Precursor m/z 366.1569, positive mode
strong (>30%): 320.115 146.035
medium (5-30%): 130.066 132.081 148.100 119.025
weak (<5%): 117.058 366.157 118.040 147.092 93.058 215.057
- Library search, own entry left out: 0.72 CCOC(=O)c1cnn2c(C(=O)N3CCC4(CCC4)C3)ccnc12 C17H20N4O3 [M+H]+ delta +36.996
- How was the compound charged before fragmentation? [M+H]+
- Candidate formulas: C19H19N5O3 (+2.3 ppm), C18H23NO7 (+5.9 ppm), C12H24FN7OS2 (+7.8 ppm), C10H26F2N5O3PS (+9.4 ppm); 70 CHNOPSFCl formulas within 10 ppm
- Identify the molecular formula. C19H19N5O3
- Formula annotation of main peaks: 320.115 C17H14N5O2+, 148.100 C9H12N2+, 146.035 C7H4N3O+, 132.081 C9H10N+, 130.066 C9H8N+, 118.040 C6H4N3+, 117.058 C8H7N+
- Which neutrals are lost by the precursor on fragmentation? C2H6O (ethanol) to 320.115
- SMILES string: CCOC(=O)c1cnn2c(C(=O)N3CCCC3c3ccncc3)ccnc12
- Which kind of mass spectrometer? Bruker timsTOF Pro 2
- Collision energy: stepped 20/40/60 eV
- CCS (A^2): 196.1
